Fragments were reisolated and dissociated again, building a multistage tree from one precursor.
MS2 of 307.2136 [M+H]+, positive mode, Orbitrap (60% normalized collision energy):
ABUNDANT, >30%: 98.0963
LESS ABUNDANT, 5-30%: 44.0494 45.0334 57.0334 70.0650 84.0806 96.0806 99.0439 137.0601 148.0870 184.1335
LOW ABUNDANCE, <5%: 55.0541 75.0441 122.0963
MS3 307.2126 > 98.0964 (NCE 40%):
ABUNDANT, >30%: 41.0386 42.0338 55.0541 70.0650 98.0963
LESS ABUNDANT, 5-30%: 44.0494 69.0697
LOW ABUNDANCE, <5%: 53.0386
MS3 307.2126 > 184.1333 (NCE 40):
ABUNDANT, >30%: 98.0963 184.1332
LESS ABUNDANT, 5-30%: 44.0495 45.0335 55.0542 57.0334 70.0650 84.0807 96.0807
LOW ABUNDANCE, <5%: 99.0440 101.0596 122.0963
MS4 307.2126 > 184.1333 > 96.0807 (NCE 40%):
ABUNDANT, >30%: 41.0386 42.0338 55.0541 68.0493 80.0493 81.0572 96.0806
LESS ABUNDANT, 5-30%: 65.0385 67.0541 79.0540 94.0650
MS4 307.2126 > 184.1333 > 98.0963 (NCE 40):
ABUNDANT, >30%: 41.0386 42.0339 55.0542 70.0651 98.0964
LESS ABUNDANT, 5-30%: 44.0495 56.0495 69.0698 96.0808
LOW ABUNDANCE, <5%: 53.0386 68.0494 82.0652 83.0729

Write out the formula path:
C16H27N4O2+ -(C10H15N3O2)-> C6H12N+
C16H27N4O2+ -(C6H9N3)-> C10H18NO2+ -(C4H8O2)-> C6H10N+
C16H27N4O2+ -(C6H9N3)-> C10H18NO2+ -(C4H6O2)-> C6H12N+
Formula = C16H26N4O2
Smiles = Cc1cnc(N(C)C2CCCN(CC3COCCO3)C2)nc1
